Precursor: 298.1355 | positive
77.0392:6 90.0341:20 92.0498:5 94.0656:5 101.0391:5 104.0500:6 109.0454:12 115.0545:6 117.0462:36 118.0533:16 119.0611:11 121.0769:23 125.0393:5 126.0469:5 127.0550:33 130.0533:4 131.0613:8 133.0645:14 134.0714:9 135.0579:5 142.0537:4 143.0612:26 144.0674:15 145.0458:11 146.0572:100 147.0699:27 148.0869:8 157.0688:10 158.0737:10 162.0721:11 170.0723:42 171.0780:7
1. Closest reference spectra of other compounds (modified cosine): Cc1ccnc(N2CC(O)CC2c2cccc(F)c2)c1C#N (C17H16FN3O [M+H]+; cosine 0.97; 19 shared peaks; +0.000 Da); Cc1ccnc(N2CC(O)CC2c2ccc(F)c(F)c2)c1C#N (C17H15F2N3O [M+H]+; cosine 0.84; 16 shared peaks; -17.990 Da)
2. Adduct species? [M+H]+
3. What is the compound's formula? C17H16FN3O
4. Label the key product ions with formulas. 162.0721 C10H9FN+; 147.0699 C9H9NO+; 145.0458 C10H6F+; 144.0674 C9H8N2+; 134.0714 C7H8N3+; 133.0645 C9H9O+; 109.0454 C7H6F+; 90.0341 C6H4N+
5. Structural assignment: Cc1ccnc(N2CC(O)CC2c2ccc(F)cc2)c1C#N
6. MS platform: Bruker timsTOF Pro 2
7. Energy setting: 60 eV
8. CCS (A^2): 167.8
